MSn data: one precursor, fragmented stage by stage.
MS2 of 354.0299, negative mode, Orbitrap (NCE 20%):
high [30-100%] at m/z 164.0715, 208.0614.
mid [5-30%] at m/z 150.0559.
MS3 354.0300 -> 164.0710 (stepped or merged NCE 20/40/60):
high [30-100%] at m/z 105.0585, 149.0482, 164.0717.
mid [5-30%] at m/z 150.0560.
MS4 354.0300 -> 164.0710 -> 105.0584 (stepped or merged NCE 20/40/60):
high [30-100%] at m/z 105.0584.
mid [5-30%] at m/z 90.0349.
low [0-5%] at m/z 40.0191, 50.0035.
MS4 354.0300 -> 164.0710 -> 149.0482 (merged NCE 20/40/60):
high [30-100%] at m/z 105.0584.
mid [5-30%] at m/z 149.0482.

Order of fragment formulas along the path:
C16H14Cl2NO4- -(C7H4Cl2O2)-> C9H10NO2- -(C2H3O2)-> C7H7N-
C16H14Cl2NO4- -(C7H4Cl2O2)-> C9H10NO2- -(CH3)-> C8H7NO2-
ADDUCT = [M-H]-
FORMULA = C16H15Cl2NO4
SMILES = COC(=O)C1=C(C)NC(C)=C(C(=O)O)C1c1cccc(Cl)c1Cl
